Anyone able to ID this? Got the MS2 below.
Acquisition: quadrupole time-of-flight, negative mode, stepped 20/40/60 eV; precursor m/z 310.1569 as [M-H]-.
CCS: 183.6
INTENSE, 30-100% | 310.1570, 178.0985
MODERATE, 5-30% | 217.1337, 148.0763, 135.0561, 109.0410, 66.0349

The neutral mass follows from [M-H]- as 310.1569 + 1.0073 = 311.1642 Da.
formula_candidates=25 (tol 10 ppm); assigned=C18H21N3O2; error=+2.6 ppm; rdbe=10
Product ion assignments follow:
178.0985 C9H12N3O-, loss of C9H8O
148.0763 C9H10NO-, loss of C9H10N2O
135.0561 C7H7N2O-, loss of C11H13NO
109.0410 C5H5N2O-, loss of C13H15NO
66.0349 C4H4N-, loss of C14H16N2O2
Record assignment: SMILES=O=C(CCc1ccccc1)N1CCN(C(=O)c2ccc[nH]2)CC1; formula=C18H21N3O2
